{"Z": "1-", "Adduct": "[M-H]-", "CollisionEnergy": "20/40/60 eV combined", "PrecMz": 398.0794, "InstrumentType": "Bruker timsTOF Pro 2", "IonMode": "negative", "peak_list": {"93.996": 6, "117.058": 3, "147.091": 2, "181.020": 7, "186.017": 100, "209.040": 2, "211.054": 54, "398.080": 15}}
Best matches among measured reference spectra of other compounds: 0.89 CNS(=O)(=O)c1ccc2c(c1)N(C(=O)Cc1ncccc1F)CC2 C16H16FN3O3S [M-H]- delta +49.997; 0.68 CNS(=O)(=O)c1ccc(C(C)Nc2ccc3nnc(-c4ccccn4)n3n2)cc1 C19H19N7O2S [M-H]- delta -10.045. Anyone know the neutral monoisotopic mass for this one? 399.0864. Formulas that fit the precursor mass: C17H16F3N3O3S (+0.6 ppm), C12H23Cl2F3N3O2P (+2.4 ppm), C12H17ClF3N7OS (+2.7 ppm), C11H25Cl2FN3O5P (-6.6 ppm); 191 CHNOPSFCl formulas within 10 ppm. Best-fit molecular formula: C17H16F3N3O3S. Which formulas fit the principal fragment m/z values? 211.054 C9H11N2O2S-, 186.017 C8H3F3NO-, 117.058 C8H7N-, 93.996 CH4NO2S-. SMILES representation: CNS(=O)(=O)c1ccc2c(c1)N(C(=O)Cc1cccc(C(F)(F)F)n1)CC2.
